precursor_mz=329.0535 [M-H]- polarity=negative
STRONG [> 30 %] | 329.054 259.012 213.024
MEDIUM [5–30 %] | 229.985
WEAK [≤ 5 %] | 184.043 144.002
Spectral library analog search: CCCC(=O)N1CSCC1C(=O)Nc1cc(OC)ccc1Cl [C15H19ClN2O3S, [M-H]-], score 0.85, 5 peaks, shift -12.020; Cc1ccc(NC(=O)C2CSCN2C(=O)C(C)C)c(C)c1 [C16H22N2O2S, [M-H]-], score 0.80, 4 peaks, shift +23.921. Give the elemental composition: C14H16ClFN2O2S. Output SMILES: CCCC(=O)N1CSCC1C(=O)Nc1cc(F)ccc1Cl. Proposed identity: 3-butanoyl-N-(2-chloro-5-fluorophenyl)-1,3-thiazolidine-4-carboxamide. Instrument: Bruker timsTOF Pro 2. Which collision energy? 20 eV. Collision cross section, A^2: 171.4.
